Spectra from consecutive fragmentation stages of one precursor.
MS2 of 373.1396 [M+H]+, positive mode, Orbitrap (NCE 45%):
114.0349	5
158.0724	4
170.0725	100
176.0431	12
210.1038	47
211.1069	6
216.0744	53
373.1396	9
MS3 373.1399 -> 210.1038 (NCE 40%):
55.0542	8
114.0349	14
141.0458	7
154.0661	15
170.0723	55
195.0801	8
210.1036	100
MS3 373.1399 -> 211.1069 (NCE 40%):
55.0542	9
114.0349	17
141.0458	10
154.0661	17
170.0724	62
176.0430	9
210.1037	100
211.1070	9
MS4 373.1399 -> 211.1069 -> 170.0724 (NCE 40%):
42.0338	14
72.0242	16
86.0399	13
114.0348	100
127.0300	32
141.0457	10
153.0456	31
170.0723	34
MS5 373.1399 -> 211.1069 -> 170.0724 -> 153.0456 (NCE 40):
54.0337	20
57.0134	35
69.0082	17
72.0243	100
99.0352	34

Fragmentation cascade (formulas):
C15H17F4N6O+ -(C5H4F3N3)-> C10H13FN3O+
- Neutral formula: C15H16F4N6O
- Enter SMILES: Cc1nc(N(C)CC2CN(c3cc(C(F)(F)F)ncn3)C2)[nH]c(=O)c1F
